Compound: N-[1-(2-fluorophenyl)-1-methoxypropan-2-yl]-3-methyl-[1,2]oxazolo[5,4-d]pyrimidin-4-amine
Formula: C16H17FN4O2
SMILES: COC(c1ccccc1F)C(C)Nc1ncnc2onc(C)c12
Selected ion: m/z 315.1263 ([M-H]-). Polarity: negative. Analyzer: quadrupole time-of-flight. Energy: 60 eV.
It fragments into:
strong (>30%): 91.0297 161.0468
medium (5-30%): 65.9984 92.0249 106.0394 118.0417 133.0514 135.0320 148.0380 149.0436 162.0457 175.0638
weak (<5%): 117.0210 129.0569 134.0416 175.0583
CCS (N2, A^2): 177.7
